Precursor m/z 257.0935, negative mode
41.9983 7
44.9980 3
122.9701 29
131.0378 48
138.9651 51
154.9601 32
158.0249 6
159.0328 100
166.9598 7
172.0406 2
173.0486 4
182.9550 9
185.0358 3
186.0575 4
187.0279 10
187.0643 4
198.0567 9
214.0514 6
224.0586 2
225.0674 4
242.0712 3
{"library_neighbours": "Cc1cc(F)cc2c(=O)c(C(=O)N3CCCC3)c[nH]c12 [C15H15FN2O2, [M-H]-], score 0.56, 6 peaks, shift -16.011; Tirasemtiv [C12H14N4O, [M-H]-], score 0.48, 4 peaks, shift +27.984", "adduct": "[M-H]-", "formula": "C14H14N2O3", "groups": "amide; methoxy; benzene ring; pyridine", "smiles": "COc1ccc2[nH]c(=O)c(C(=O)NC3CC3)cc2c1", "instrument": "Orbitrap ID-X", "collision_energy": "NCE 60"}
